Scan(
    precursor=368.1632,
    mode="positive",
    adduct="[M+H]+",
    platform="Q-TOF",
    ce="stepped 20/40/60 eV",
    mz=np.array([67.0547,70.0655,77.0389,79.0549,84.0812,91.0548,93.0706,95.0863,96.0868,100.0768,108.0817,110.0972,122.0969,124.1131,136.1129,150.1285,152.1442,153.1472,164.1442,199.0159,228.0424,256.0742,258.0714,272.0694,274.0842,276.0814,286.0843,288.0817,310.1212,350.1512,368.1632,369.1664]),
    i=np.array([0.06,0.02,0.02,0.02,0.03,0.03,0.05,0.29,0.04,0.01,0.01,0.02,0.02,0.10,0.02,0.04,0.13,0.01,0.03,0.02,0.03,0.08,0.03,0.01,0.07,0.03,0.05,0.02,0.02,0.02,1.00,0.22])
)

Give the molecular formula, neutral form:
C19H26ClNO4
Which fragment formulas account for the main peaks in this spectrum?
152.1442 C10H18N+; 124.1131 C8H14N+; 95.0863 C7H11+
What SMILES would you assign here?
CC1CN(CCOc2ccc(C(=O)O)cc2Cl)CC2(CCCCC2)O1
Molecule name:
3-chloro-4-(2-{2-methyl-1-oxa-4-azaspiro[5.5]undecan-4-yl}ethoxy)benzoic acid
